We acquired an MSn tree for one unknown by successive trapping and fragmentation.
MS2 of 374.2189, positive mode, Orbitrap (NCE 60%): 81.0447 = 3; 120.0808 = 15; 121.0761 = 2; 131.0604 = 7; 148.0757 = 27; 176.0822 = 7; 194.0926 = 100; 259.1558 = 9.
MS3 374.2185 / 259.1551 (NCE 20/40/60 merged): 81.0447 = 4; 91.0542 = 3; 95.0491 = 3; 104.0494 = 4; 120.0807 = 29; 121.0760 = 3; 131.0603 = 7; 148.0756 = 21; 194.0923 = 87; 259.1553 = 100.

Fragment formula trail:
C19H28N5O3+, minus C5H9NO2 gives C14H19N4O+
Identify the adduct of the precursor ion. [M+H]+
Give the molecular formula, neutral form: C19H27N5O3
Enter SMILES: O=C(C1CCCCN1C(=O)c1ccc(N2CCCC2)nn1)N1CCOCC1
